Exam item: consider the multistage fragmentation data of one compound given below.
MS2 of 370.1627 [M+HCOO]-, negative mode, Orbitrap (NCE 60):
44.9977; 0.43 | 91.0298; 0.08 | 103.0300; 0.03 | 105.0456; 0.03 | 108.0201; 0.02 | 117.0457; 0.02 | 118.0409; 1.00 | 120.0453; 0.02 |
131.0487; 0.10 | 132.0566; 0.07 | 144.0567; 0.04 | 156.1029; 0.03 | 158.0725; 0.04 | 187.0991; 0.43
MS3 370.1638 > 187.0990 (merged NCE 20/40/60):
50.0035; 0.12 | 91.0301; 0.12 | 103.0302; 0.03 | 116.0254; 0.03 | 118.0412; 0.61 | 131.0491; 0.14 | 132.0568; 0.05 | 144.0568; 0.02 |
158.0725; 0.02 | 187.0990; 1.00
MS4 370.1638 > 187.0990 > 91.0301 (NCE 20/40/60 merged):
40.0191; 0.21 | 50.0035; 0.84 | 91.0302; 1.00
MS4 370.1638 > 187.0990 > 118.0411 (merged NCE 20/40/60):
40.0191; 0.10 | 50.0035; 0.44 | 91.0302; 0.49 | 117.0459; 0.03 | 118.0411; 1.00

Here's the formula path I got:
C17H20N7O3- -(C7H9N3O3)-> C10H11N4- -(C5H8N2)-> C5H3N2-
C17H20N7O3- -(C7H9N3O3)-> C10H11N4- -(C4H7N)-> C6H4N3-
{"formula": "C16H19N7O", "smiles": "CCn1cc(NC(=O)N2CCN(c3ccc(C#N)cn3)CC2)cn1"}
